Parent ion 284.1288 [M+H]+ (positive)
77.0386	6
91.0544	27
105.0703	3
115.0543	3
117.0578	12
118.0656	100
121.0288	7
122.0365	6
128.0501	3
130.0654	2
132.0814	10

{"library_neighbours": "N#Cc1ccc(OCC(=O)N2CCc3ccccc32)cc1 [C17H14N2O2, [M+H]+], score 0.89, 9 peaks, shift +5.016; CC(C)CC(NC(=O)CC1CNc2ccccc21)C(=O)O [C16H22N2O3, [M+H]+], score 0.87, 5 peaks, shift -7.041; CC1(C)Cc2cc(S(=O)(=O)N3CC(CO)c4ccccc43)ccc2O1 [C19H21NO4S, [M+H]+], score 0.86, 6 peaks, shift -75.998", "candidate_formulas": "C17H17NO3 (+2.4 ppm), C11H19F2NO5 (-5.7 ppm), C12H17F4NO2 (+7.0 ppm), C12H23F2NS2 (-8.7 ppm); 24 CHNOPSFCl formulas within 10 ppm", "formula": "C17H17NO3", "rdbe": "10", "name": "1-(2,3-dihydro-1H-indol-1-yl)-2-(2-methoxyphenoxy)ethan-1-one", "smiles": "COc1ccccc1OCC(=O)N1CCc2ccccc21", "instrument": "Bruker timsTOF Pro 2", "collision_energy": "60 eV", "ccs": "164.1"}
